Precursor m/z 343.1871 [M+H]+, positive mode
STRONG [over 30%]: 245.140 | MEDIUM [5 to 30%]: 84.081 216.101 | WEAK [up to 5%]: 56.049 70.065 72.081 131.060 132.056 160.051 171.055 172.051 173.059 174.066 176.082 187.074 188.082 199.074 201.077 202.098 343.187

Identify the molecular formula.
C17H22N6O2
Structure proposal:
CCc1noc(C(C)N2CCN(c3cccc4[nH]c(=O)[nH]c34)CC2)n1
Instrument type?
Orbitrap ID-X
Energy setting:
NCE 15/20/30/60 merged
